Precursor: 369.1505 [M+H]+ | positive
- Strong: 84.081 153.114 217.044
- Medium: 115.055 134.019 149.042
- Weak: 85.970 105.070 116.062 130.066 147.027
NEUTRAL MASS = 368.1419
FORMULA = C18H20N6OS
RDBE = 12
SMILES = Cc1ccccc1-c1cnc(NC(=O)N2CCCC(n3ccnn3)C2)s1
NAME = N-[5-(2-methylphenyl)-1,3-thiazol-2-yl]-3-(1H-1,2,3-triazol-1-yl)piperidine-1-carboxamide
INSTRUMENT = Bruker timsTOF Pro 2
COLLISION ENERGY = 20/40/60 eV combined
CCS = 188.5
